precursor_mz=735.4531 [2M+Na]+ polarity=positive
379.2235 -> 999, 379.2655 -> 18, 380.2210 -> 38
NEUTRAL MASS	356.2325
FORMULA	C19H28N6O
INSTRUMENT	Bruker timsTOF Pro 2
COLLISION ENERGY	20/40/60 eV combined
CCS	271.0
